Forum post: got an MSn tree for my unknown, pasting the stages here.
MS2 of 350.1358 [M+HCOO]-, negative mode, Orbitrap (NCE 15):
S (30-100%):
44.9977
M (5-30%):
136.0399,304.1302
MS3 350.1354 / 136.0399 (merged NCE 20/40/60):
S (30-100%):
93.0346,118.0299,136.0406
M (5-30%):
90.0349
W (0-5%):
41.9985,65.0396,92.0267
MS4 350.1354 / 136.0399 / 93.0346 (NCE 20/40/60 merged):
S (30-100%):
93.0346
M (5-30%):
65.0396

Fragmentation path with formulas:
C16H20N3O6-, minus C9H14N2O4 gives C7H6NO2-, minus CHNO gives C6H5O-
- Which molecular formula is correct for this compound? C15H19N3O4
- Connectivity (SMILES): CC1CCNC(=O)C1NC(=O)COc1ccc(C(N)=O)cc1
